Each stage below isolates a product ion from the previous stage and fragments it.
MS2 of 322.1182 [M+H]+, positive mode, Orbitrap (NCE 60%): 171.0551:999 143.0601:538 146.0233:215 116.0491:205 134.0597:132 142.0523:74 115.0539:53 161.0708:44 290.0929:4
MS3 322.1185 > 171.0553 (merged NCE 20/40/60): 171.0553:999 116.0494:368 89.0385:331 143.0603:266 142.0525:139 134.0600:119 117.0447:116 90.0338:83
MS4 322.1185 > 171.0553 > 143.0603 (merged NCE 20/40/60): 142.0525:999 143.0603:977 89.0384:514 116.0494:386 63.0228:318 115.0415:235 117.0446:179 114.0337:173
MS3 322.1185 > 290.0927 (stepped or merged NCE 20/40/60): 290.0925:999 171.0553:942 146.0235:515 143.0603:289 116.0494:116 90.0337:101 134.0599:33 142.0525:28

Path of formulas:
C18H16N3O3+ -(C8H9NO2)-> C10H7N2O+ -(CO)-> C9H7N2+
C18H16N3O3+ -(CH4O)-> C17H12N3O2+
Chemical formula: C18H15N3O3
What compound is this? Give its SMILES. COC(=O)c1ccccc1NC(=O)c1ccc(-n2cccn2)cc1
